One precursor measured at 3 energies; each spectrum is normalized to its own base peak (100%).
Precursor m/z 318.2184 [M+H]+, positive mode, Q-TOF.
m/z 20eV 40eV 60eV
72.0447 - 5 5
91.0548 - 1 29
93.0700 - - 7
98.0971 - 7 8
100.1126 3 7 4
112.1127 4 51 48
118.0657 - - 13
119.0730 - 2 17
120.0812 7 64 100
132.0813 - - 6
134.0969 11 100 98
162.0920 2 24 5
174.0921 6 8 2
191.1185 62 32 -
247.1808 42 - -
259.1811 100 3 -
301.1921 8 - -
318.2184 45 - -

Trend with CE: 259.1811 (C16H23N2O+) dominant early, 120.0812 (C8H10N+) dominant late.
Assign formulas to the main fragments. 259.1811 C16H23N2O+, 247.1808 C15H23N2O+, 191.1185 C11H15N2O+, 162.0920 C10H12NO+, 134.0969 C9H12N+, 120.0812 C8H10N+, 119.0730 C8H9N+, 118.0657 C8H8N+
Formula: C18H27N3O2
Which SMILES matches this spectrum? Cc1cccc(N(CCC(N)=O)CC(=O)N2CCC(C)CC2)c1
